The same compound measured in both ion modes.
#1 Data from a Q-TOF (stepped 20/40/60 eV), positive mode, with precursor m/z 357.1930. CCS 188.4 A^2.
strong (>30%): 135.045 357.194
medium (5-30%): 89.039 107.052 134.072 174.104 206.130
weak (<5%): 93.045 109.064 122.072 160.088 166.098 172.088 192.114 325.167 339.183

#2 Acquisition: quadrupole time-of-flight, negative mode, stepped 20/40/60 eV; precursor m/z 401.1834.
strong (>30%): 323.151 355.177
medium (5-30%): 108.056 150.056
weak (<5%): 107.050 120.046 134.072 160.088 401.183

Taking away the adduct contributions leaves 356.1857 from 357.1930 as [M+H]+; 356.1852 from 401.1834 as [M+HCOO]-.
Formula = C19H24N4O3
Fragments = from the [M+HCOO]- precursor, 355.177 C19H23N4O3-; 323.151 C18H19N4O2-; 150.056 C8H8NO2-; 120.046 C7H6NO-; 108.056 C5H6N3-
Smiles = COC1CC(CNC(=O)c2cccc(CO)c2)N(c2cc(C)ncn2)C1
Name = 3-(hydroxymethyl)-N-{[(2S,4S)-4-methoxy-1-(6-methylpyrimidin-4-yl)pyrrolidin-2-yl]methyl}benzamide
